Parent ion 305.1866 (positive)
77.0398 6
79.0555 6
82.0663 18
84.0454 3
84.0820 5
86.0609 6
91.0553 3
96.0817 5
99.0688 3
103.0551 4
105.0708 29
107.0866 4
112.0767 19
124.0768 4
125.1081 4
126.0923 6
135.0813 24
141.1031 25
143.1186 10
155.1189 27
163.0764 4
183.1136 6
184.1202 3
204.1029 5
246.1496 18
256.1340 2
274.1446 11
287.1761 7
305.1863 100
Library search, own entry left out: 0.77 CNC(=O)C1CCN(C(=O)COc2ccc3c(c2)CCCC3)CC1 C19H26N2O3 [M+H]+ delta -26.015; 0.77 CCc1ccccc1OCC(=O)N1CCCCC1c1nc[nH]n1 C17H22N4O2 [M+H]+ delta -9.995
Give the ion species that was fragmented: [M+H]+
Give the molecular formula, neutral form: C17H24N2O3
What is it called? 1-[2-(2,3-dimethylphenoxy)acetyl]-N-methylpiperidine-4-carboxamide
Which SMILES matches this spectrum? c1ccc(C)c(C)c1OCC(=O)N1CCC(C(=O)NC)CC1
Which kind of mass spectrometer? Bruker timsTOF Pro 2
Which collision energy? 20/40/60 eV combined
Collision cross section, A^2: 177.2
